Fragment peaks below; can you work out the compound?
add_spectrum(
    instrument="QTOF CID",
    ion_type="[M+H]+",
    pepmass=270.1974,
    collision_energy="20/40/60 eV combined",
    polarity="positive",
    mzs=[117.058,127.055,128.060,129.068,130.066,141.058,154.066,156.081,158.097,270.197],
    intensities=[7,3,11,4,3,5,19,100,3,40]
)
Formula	C17H23N3
Smiles	Cc1cc(CN2CC(C)C(CN)C2)cc2cccnc12
Name	rac-1-[(3R,4S)-4-methyl-1-[(8-methylquinolin-6-yl)methyl]pyrrolidin-3-yl]methanamine
